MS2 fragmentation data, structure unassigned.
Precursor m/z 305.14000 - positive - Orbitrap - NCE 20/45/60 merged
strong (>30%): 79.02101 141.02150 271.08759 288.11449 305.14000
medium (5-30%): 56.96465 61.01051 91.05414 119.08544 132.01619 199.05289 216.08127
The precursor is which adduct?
[M+H]+
Q: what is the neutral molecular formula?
C18H16N4O
Putative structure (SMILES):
N=C(N)c1ccc(-c2ccc(-c3ccc(C(=N)N)cc3)o2)cc1
Putative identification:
Furamidine
